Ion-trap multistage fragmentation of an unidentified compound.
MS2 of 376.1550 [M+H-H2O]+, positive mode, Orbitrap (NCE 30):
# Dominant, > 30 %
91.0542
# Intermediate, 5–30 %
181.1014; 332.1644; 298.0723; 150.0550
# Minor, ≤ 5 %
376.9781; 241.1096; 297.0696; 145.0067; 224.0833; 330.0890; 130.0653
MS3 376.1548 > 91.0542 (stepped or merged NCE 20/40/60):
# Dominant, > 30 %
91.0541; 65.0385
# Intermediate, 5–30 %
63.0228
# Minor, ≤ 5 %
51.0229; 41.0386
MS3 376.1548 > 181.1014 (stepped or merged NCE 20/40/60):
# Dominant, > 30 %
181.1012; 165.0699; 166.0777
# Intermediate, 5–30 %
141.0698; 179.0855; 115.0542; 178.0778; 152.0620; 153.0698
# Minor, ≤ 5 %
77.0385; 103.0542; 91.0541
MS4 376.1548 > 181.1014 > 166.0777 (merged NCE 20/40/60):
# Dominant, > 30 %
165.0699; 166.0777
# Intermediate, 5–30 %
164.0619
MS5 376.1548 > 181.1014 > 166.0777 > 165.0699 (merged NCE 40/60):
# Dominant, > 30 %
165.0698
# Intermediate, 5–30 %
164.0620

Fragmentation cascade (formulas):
C23H22NO4+ -(C16H15NO4)-> C7H7+
formula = C23H23NO5
smiles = c1(C(O)C(N)C(=O)O)ccc(OCc2ccccc2)c(OCc2ccccc2)c1
